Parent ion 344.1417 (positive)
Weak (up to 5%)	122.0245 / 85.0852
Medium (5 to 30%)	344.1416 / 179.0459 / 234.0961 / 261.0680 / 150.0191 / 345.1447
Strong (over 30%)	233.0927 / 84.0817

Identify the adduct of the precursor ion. [M+H]+
Molecular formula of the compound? C18H18FN3O3
Any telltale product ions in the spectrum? 84.0817 = tetrahydropyridinium (piperidine type)
Enter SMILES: O=C(O)c1ccc(C(=O)N2CCC(Nc3ccc(F)cc3)CC2)nc1
Which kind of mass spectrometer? Bruker timsTOF Pro 2
Energy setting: 20 eV
Collision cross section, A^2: 180.8
